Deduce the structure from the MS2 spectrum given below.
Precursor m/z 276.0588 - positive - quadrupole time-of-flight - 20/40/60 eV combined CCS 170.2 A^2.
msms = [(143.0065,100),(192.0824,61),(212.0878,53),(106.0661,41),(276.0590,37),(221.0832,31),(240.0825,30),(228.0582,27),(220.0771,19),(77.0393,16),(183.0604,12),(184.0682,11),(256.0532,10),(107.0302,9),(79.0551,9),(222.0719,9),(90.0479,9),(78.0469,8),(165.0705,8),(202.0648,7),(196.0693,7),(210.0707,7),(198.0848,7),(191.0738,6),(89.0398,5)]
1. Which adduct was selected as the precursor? [M+H-CH3OH]+
2. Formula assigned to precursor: C15H12ClFNO+
3. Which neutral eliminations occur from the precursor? ClH (hydrogen chloride) to 240.0825
4. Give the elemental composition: C16H15ClFNO2
5. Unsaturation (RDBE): 9
6. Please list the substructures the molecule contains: amide; methoxy; benzene ring; aryl fluoride; aryl chloride
7. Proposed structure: COCc1cccc(NC(=O)Cc2c(F)cccc2Cl)c1
